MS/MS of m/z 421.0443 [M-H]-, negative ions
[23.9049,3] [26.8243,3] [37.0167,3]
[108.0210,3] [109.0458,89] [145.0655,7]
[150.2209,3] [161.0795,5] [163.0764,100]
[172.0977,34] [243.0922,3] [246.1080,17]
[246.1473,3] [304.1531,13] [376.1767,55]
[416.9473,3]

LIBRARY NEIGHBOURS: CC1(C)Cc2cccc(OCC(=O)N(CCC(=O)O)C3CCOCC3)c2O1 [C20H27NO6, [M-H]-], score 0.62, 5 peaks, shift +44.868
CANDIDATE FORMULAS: C16H15Cl2F3N4O2 (-2.0 ppm), C12H15FN6O6S2 (+8.8 ppm), C23H16ClO4P (+9.7 ppm); 309 CHNOPSFCl formulas within 10 ppm
FORMULA: C16H15Cl2F3N4O2
SMILES: CC=CCC(CO)NC(=O)c1cnn(-c2ncc(Cl)cc2Cl)c1C(F)(F)F
INSTRUMENT: Bruker timsTOF Pro 2
COLLISION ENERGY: 20/40/60 eV combined
CCS: 204.1
